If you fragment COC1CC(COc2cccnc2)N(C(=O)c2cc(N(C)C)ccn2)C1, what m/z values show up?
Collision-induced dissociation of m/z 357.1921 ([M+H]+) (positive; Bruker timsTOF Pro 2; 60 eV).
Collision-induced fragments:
93.058 Th, 0.07 C6H7N+;
94.065 Th, 0.10 C6H8N+;
106.053 Th, 0.17 C6H6N2+;
121.076 Th, 1.00 C7H9N2+;
135.092 Th, 0.08 C8H11N2+;
190.099 Th, 0.18 C10H12N3O+;
230.129 Th, 0.09 C13H16N3O+;
262.156 Th, 0.09 C14H20N3O2+
